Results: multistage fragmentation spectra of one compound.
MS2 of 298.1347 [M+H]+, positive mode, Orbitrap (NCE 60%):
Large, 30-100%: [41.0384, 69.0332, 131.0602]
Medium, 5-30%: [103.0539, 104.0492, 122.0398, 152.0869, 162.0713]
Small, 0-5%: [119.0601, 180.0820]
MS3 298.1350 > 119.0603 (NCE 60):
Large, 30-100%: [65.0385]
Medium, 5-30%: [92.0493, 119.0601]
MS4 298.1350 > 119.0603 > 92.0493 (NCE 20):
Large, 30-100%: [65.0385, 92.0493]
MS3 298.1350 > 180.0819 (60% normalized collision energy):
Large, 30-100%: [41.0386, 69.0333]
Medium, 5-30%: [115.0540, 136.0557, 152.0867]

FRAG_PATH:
C17H17FN3O+ -(C10H10FNO)-> C7H7N2+ -(CHN)-> C6H6N+
C17H17FN3O+ -(C7H6N2)-> C10H11FNO+
Formula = C17H16FN3O
Smiles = CC(Cn1ncc2ccccc21)C(=O)Nc1ccc(F)cc1
